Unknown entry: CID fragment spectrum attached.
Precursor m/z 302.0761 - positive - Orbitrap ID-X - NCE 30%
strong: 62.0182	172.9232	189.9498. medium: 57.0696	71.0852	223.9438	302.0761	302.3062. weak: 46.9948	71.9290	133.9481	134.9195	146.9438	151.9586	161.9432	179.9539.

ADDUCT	[M+H]+
NEUTRAL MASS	301.0677
PRECURSOR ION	C13H21BrNO2+
FRAGMENTS	189.9498 C5H5BrNO2+; 172.9232 C5H2BrO2+; 71.0852 C5H11+; 57.0696 C4H9+
DIAGNOSTIC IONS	57.0696 = butyl cation
FORMULA	C13H20BrNO2
RDBE	4
GROUPS	amide, furan, aryl bromide
SMILES	CC(C)CCCC(C)NC(=O)c1ccc(Br)o1
